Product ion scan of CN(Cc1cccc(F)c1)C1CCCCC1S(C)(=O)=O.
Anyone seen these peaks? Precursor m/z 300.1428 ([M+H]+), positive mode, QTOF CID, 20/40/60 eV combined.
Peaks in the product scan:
mz,intensity,formula
81.0713,4,C6H9+
83.0306,10,
109.0460,83,C7H6F+
110.0976,2,C7H12N+
112.1132,2,C7H14N+
190.0907,19,C8H16NO2S+
300.1437,100,C15H23FNO2S+
CCS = 164.3
